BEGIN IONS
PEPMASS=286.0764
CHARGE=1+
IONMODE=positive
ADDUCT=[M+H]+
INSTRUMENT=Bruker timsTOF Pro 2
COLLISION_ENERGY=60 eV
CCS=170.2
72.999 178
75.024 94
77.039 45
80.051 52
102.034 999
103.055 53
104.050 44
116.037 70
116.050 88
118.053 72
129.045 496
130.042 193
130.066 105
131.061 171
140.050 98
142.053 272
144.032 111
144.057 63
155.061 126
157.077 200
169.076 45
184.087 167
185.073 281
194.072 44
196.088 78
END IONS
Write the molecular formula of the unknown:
C13H11N5OS
How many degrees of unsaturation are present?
11
What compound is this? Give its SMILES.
N#Cc1ccc(N2CCC(Sc3cnn[nH]3)C2=O)cc1
Structure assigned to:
4-[2-oxo-3-(1H-1,2,3-triazol-5-ylsulfanyl)pyrrolidin-1-yl]benzonitrile
